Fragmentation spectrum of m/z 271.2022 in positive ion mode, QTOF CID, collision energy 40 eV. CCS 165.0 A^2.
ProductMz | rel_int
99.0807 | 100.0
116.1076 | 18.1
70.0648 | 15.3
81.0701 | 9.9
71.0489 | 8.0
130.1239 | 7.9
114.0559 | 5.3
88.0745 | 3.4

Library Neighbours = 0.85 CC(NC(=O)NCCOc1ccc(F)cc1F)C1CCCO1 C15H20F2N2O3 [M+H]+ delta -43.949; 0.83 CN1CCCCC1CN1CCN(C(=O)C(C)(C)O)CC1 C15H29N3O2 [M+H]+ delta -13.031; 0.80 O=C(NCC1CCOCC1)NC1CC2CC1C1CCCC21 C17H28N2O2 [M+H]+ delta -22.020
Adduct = [M+H]+
Candidate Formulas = C14H26N2O3 (+2.1 ppm), C12H23FN6 (-7.0 ppm), C7H23FN8O2 (+7.9 ppm), C14H26F4 (-7.9 ppm)
Formula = C14H26N2O3
Fragments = 116.1076 C6H14NO+; 99.0807 C6H11O+; 70.0648 C4H8N+
Smiles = CC(C)OC1CC(NC(=O)NC2(C)CCCOC2)C1
